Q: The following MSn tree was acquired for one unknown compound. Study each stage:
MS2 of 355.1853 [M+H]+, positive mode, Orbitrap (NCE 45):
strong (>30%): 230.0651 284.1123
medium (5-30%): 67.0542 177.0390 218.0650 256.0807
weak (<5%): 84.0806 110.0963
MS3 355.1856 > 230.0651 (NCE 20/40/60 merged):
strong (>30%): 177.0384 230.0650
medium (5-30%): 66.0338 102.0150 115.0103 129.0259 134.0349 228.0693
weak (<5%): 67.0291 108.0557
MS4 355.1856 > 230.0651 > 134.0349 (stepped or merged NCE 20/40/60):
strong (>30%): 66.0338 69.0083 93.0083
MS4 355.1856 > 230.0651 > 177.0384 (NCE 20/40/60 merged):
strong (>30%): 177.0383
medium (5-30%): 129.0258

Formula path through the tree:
C16H22F3N6+ -(C8H15N)-> C8H7F3N5+ -(C3H3N)-> C5H4F3N4+
1. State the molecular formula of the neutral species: C16H21F3N6
2. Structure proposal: Cc1cc(N2CCCC(N3CCCC3)C2)n2nc(C(F)(F)F)nc2n1
